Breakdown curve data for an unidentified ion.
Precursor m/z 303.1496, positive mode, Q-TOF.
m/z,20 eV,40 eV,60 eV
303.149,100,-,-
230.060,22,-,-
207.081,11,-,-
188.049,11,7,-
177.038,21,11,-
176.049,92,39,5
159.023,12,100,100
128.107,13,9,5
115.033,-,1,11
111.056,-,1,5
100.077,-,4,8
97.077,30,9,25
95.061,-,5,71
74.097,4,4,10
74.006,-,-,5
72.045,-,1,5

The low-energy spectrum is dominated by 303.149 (C12H23N4O3S+), the high-energy spectrum by 159.023 (C5H7N2O2S+).
Adduct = [M+H]+
Fragments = 230.060 C8H12N3O3S+; 207.081 C7H15N2O3S+; 188.049 C6H10N3O2S+; 176.049 C5H10N3O2S+; 159.023 C5H7N2O2S+; 128.107 C7H14NO+; 115.033 C4H7N2S+; 97.077 C5H9N2+
Formula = C12H22N4O3S
Smiles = CCN(CC)C(=O)CCNS(=O)(=O)c1cn(C)c(C)n1
